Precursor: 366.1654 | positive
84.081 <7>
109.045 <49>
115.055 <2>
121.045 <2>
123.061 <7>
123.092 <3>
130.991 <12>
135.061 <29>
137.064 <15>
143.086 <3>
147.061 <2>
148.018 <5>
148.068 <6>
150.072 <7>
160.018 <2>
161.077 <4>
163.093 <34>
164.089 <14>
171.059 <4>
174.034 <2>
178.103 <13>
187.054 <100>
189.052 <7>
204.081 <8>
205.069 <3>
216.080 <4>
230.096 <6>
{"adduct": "[M+H]+", "neutral_mass": "365.1573", "candidate_formulas": "C16H18F3N7 (+1.5 ppm), C18H24FN3O2S (+2.2 ppm), C11H24F4N5O2P (-6.2 ppm), C11H21F2N9OS (+6.4 ppm), C13H22F3N7S (-7.7 ppm); 70 CHNOPSFCl formulas within 10 ppm", "formula": "C18H24FN3O2S", "fragments": "178.103 C11H13FN+, 163.093 C11H12F+, 135.061 C9H8F+, 130.991 C3H3N2O2S+, 109.045 C7H6F+", "smiles": "CC(C)Cn1cnc(S(=O)(=O)N2CC(c3ccc(F)cc3)CC2C)c1", "instrument": "Bruker timsTOF Pro 2", "collision_energy": "40 eV", "ccs": "189.8"}
